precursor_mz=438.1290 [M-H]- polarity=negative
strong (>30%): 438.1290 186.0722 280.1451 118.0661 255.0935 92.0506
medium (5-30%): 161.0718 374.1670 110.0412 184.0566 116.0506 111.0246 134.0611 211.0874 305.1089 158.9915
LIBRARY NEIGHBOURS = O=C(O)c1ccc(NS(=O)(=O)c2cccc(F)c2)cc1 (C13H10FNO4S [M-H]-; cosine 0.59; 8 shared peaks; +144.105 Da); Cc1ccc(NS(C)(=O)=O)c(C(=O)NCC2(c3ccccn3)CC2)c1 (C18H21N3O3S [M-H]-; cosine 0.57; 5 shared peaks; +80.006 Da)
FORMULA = C23H22FN3O3S
FRAGMENTS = 280.1451 C17H18N3O-; 118.0661 C8H8N-; 92.0506 C6H6N-
SMILES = O=C(c1cccc(NS(=O)(=O)c2cccc(F)c2)c1)N1CCN(c2ccccc2)CC1
INSTRUMENT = Orbitrap ID-X, MSn scans merged into one pseudo-MS2
COLLISION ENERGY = NCE 20/40/60 merged
